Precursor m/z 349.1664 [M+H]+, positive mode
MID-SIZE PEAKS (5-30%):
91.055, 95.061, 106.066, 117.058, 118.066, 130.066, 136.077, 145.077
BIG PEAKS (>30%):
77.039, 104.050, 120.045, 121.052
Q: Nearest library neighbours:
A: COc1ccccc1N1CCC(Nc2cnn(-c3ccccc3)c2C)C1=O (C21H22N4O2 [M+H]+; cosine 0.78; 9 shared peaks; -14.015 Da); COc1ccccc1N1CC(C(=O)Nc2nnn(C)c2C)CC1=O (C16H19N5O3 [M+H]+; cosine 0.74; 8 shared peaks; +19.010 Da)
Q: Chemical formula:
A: C20H20N4O2
Q: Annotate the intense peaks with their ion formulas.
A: 120.045 C7H6NO+; 104.050 C7H6N+; 77.039 C6H5+
Q: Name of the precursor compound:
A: 1-(2-methoxyphenyl)-3-[(1-phenyl-1H-pyrazol-4-yl)amino]pyrrolidin-2-one
Q: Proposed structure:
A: COc1ccccc1N1CCC(Nc2cnn(-c3ccccc3)c2)C1=O
Q: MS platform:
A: Bruker timsTOF Pro 2
Q: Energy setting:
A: 60 eV
Q: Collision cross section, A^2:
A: 190.5
